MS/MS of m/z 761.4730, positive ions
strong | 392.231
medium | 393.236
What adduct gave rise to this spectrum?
[2M+Na]+
Mass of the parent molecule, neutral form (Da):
369.2416
What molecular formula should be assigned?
C22H31N3O2
Precursor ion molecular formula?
C44H62N6NaO4+
Peak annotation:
392.231 C22H31N3NaO2+
Instrument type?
Bruker timsTOF Pro 2
Collision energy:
40 eV
Collision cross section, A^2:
267.8
